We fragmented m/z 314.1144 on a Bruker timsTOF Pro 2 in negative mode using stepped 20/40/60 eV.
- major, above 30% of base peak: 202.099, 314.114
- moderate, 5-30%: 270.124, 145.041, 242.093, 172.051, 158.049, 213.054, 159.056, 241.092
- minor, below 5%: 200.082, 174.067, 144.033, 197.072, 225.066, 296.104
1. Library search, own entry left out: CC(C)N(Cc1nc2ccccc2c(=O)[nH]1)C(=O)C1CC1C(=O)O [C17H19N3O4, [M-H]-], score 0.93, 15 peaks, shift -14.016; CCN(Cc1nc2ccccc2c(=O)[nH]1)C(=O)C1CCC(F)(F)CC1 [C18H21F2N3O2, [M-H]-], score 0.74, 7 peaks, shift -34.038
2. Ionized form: [M-H]-
3. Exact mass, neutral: 315.1219
4. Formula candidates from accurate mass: C16H17N3O4 (-0.7 ppm), C17H13N7 (-5.0 ppm), C13H27Cl2NOS (+8.4 ppm), C9H17ClF3N7 (+9.7 ppm); 44 CHNOPSFCl formulas within 10 ppm
5. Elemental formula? C16H17N3O4
6. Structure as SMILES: CCN(Cc1nc2ccccc2c(=O)[nH]1)C(=O)C1CC1C(=O)O
